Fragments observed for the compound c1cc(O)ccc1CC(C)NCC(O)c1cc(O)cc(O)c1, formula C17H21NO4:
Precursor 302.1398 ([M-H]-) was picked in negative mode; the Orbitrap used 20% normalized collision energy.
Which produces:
95.0497[26] C6H7O-,137.0238[77] C7H5O3-,138.0318[21] C7H6O3-,139.0395[353] C7H7O3-,302.1384[1000] C17H20NO4-
